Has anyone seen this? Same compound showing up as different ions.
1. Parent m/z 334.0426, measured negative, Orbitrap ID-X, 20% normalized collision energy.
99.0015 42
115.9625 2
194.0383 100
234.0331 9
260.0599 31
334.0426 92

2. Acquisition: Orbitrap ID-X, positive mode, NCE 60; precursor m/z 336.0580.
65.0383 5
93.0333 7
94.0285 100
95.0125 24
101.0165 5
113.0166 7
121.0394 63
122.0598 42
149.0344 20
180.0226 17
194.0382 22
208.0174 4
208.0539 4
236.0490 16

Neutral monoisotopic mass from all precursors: 335.0499 from 334.0426 as [M-H]-; 335.0507 from 336.0580 as [M+H]+.
Chemical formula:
C13H13N5O2S2
Label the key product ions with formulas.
from the [M+H]+ precursor, 236.0490 C10H10N3O2S+; 194.0382 C8H8N3OS+; 180.0226 C7H6N3OS+; 113.0166 C4H5N2S+; 101.0165 C3H5N2S+
Resolved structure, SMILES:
CCn1c(SCC(=O)Nc2nccs2)nnc1-c1ccco1
